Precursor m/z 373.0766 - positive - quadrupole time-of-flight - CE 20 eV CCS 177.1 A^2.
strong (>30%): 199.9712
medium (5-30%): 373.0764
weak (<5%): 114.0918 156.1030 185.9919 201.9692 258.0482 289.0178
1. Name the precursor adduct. [M+H]+
2. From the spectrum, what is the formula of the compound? C15H21BrN2O4
3. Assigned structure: O=C(O)CCN(C(=O)c1cc(Br)cn1CC)C1CCOCC1
